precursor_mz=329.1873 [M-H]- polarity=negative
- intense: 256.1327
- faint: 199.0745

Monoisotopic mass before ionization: 330.1943
Deduce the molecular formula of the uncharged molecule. C19H26N2O3
Fragment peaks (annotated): 256.1327 C16H18NO2-
What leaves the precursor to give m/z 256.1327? C3H7NO
What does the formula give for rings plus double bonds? 8
Give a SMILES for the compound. CNC(=O)CC1(O)CCCN(C(=O)c2ccc(C)c3c2CCC3)C1
What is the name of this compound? 2-[3-hydroxy-1-(7-methyl-2,3-dihydro-1H-indene-4-carbonyl)piperidin-3-yl]-N-methylacetamide
MS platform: Bruker timsTOF Pro 2
Collision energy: 20/40 eV combined
Collision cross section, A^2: 179.2
